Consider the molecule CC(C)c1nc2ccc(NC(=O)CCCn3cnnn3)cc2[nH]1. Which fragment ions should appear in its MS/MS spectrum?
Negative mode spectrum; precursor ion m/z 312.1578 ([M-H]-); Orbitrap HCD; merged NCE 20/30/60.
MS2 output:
# intense, >30%
41.014 131.048 174.103 242.129 284.151 312.157
# moderate, 5-30%
109.040 173.095
